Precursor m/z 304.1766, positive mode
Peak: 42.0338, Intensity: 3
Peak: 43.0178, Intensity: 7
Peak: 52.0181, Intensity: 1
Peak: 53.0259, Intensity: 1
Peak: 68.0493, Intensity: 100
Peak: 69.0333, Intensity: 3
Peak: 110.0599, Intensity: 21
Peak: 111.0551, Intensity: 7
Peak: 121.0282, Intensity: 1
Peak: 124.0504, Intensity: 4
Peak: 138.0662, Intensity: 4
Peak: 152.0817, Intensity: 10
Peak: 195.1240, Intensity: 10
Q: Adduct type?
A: [M+H]+
Q: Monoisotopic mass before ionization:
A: 303.1695
Q: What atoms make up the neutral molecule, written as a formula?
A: C15H21N5O2
Q: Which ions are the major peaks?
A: 152.0817 C7H10N3O+; 110.0599 C6H8NO+; 68.0493 C4H6N+
Q: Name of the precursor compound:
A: 4-{4-[(3,5-dimethyl-1,2-oxazol-4-yl)methyl]piperazin-1-yl}-6-methoxypyrimidine
Q: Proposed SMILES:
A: COc1cc(N2CCN(Cc3c(C)noc3C)CC2)ncn1
Q: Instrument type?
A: Orbitrap ID-X
Q: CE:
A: 60% (normalized)
